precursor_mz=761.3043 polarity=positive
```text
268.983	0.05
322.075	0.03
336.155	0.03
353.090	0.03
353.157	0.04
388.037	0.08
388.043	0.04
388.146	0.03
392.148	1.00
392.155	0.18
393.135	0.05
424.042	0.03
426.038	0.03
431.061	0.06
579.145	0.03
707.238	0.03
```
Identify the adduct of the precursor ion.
[2M+Na]+
Proposed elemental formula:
C21H23NO5
Precursor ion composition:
C42H46N2NaO10+
RDBE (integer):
11
Q: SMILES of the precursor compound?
COc1cc2c(cc1OC)CN(C(=O)CCc1ccc(C(=O)O)cc1)CC2
Instrument:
Bruker timsTOF Pro 2
Energy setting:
40 eV
CCS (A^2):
264.1
